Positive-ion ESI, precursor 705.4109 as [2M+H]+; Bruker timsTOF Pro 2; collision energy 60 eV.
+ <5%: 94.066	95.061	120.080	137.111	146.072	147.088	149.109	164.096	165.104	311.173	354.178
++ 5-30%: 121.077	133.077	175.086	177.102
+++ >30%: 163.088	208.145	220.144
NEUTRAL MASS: 352.2012
PRECURSOR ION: C38H49N12O2+
FRAGMENTS: 220.144 C12H18N3O+; 208.145 C11H18N3O+; 163.088 C9H11N2O+; 133.077 C8H9N2+; 121.077 C7H9N2+
FORMULA: C19H24N6O
RDBE: 11
GROUPS: lactam, nitrile, pyridine, pyrazole
SMILES: CCN1C(=O)CCC(CNc2nc(C)ccc2C#N)C1c1cnn(C)c1
